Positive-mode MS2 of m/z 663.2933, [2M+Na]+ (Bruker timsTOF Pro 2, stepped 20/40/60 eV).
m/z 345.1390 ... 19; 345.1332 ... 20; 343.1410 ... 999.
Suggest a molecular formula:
C15H21ClN6
Deduce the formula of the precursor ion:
C30H42Cl2N12Na+
Determine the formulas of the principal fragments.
343.1410 C15H21ClN6Na+
